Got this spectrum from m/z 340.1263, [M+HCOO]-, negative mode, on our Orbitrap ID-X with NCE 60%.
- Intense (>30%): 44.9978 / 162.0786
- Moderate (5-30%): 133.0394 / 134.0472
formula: C12H17N5O4
rdbe: 7
smiles: CCNc1ncnc2c1ncn2C1OC(CO)C(O)C1O
name: n6-ethyladenosine
